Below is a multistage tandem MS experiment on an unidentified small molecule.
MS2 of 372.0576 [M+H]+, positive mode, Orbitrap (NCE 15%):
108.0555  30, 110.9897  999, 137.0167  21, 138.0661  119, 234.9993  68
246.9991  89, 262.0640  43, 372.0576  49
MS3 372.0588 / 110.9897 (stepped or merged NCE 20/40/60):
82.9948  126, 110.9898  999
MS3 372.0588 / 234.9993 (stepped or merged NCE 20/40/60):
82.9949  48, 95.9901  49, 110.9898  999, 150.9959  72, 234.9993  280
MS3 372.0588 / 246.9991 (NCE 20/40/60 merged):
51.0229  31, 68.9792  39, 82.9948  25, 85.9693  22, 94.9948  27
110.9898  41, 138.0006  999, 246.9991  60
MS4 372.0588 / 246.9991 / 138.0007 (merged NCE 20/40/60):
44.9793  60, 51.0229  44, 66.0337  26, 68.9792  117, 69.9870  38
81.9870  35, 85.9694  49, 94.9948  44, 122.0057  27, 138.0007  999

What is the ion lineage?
C16H14N5O2S2+, minus C6H7N3O gives C10H7N2OS2+
C16H14N5O2S2+, minus C5H7N3O gives C11H7N2OS2+, minus C5H3NS gives C6H4NOS+
{"formula": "C16H13N5O2S2", "name": "1-METHYL-N-({5-[3-(THIOPHEN-2-YL)-1,2,4-OXADIAZOL-5-YL]THIOPHEN-2-YL}METHYL)-1H-PYRAZOLE-5-CARBOXAMIDE", "smiles": "Cn1nccc1C(=O)NCc1ccc(-c2nc(-c3cccs3)no2)s1"}
